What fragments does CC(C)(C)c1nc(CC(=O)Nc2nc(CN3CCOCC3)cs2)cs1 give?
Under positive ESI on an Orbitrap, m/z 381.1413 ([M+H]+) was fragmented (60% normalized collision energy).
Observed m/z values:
57.070 [4] / 98.006 [8] / 113.017 [9] / 116.016 [10] / 154.068 [100] / 165.037 [4] / 172.079 [3] / 182.064 [6]
